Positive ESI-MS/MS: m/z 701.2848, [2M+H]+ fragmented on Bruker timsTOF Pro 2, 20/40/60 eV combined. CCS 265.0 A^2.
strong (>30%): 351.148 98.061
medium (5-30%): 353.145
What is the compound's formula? C18H23ClN2O3
Tentative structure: C1(=O)CCC(C(=O)NCC2(c3cccc(Cl)c3)CCOCC2)N1C
